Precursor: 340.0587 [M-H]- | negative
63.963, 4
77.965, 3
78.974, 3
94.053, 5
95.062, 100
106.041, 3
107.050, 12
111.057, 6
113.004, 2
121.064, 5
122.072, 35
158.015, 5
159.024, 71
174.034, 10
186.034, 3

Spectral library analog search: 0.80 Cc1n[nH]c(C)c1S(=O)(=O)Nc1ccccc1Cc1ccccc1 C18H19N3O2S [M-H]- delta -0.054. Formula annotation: C11H14F3N3O4S. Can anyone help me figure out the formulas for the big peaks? 174.034 C5H8N3O2S-, 159.024 C5H7N2O2S-, 95.062 C5H7N2-, 77.965 NO2S-, 63.963 O2S-. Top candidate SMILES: Cc1nc(S(=O)(=O)N2CC(C(=O)O)C(C(F)(F)F)C2)cn1C. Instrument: Bruker timsTOF Pro 2. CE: 60 eV. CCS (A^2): 159.3.
